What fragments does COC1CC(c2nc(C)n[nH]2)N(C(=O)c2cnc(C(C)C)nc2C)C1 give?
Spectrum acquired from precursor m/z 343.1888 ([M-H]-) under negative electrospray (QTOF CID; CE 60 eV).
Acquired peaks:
MZ	height	label
91.0300	98	C5H3N2-
92.0503	46
106.0410	54	C5H4N3-
106.0542	50	C6H6N2-
107.0623	57	C6H7N2-
108.0566	212	C5H6N3-
119.0615	49	C7H7N2-
120.0578	424	C6H6N3-
122.0725	873	C6H8N3-
132.0568	212	C7H6N3-
133.0771	202	C8H9N2-
135.0930	1000	C8H11N2-
147.0680	110	C7H7N4-
148.0516	57	C7H6N3O-
160.0879	169	C9H10N3-
172.0519	854	C9H6N3O-
186.0681	48	C10H8N3O-
188.0838	354	C10H10N3O-
